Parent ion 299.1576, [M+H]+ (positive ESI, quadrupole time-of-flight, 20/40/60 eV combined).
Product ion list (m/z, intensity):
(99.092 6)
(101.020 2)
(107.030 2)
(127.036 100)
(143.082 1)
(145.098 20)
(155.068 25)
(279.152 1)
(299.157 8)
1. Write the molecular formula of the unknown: C15H20F2N2O2
2. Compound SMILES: CCC(c1ccc(F)cc1F)N1CCN(CC(=O)O)CC1
3. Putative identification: 2-{4-[1-(2,4-difluorophenyl)propyl]piperazin-1-yl}acetic acid
